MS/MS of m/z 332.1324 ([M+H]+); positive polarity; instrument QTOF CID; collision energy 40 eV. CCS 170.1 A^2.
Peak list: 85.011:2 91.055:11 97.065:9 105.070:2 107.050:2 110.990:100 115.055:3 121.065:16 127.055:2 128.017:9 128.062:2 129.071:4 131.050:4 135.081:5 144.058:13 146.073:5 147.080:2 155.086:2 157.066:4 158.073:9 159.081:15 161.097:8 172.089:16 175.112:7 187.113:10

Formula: C18H21NO3S
Smiles: COc1ccccc1C1(CNC(=O)c2cccs2)CCOCC1
